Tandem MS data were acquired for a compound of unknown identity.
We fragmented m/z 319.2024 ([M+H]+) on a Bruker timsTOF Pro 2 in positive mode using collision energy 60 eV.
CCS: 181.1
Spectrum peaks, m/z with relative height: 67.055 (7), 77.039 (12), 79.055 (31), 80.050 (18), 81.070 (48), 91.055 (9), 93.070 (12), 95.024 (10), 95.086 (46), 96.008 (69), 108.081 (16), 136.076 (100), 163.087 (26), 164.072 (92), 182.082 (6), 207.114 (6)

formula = C18H26N2O3
groups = amide; morpholine
smiles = O=C(c1coc(C2CCCC2)n1)N1CCOC2(CCCCC2)C1
